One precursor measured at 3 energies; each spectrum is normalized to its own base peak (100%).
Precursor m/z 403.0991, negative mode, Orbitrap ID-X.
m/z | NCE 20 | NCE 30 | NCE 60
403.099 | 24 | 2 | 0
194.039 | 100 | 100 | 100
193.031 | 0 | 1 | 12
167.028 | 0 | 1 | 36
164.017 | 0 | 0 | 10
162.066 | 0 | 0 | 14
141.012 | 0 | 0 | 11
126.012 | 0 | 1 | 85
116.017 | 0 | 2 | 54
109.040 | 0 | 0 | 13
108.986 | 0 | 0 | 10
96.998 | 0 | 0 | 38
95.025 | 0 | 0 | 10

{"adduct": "[M-H]-", "formula": "C19H21ClN4O2S", "smiles": "O=C(CCCSc1ccc(NC(=O)C2CC2)nn1)NCc1ccccc1Cl"}
